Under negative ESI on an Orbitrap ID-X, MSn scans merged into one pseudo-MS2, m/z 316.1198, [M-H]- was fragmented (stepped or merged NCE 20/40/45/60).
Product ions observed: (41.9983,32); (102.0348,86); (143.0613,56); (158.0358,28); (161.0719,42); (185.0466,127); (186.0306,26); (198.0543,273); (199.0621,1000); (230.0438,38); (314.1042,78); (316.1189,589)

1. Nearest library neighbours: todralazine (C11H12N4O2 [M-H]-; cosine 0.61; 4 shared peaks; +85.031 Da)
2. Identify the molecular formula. C18H15N5O
3. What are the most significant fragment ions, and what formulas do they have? 199.0621 C10H7N4O-; 198.0543 C10H6N4O-; 185.0466 C9H5N4O-
4. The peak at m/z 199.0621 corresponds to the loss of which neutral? C8H7N
5. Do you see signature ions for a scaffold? 41.9983 = cyanate
6. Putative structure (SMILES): O=C1NNc2nc(CN3Cc4ccccc4C3)nc3cccc1c23
